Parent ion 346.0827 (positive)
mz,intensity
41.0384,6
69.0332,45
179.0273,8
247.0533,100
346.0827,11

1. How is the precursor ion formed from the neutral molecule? [M+H]+
2. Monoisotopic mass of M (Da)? 345.0759
3. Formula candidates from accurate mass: C19H17ClFNS (0.0 ppm), C14H14F3N3O2S (-1.3 ppm), C12H8F5N7 (-2.1 ppm); 47 CHNOPSFCl formulas within 5 ppm
4. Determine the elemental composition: C14H14F3N3O2S
5. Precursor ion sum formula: C14H15F3N3O2S+
6. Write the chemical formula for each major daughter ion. 247.0533 C12H11N2O2S+; 179.0273 C8H7N2OS+; 69.0332 C4H5O+
7. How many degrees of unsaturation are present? 8
8. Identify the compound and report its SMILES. CC(Cn1nc(-c2cccs2)ccc1=O)C(=O)NCC(F)(F)F
9. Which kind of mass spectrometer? Orbitrap ID-X
10. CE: merged NCE 15/20/60
